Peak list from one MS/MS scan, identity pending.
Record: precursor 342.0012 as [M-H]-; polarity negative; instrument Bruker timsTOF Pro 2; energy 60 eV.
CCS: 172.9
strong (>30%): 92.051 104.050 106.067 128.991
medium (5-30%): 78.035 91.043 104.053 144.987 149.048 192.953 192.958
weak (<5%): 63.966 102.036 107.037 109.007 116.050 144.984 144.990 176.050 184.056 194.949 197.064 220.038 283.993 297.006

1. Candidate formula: C14H11ClFNO4S
2. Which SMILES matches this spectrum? O=C(O)Cc1ccc(NS(=O)(=O)c2cc(F)cc(Cl)c2)cc1
